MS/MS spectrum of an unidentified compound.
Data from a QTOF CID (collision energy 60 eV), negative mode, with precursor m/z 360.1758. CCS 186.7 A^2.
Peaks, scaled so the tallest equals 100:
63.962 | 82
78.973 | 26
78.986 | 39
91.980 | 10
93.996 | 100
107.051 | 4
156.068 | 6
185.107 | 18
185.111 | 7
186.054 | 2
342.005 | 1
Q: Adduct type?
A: [M-H]-
Q: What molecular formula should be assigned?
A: C19H27N3O2S
Q: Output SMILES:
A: CCCc1ccc2nccc(N3CCCC(CNS(C)(=O)=O)C3)c2c1
Q: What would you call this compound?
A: N-{[1-(6-propylquinolin-4-yl)piperidin-3-yl]methyl}methanesulfonamide
